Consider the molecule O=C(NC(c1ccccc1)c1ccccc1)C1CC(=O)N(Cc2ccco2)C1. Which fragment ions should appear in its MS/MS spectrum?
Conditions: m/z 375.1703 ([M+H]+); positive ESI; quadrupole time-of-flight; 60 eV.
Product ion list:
**STRONG, >30%** 167.086 / 165.071 / 152.063 / 81.034
**MEDIUM, 5-30%** 151.055
**WEAK, <5%** 141.070 / 128.063
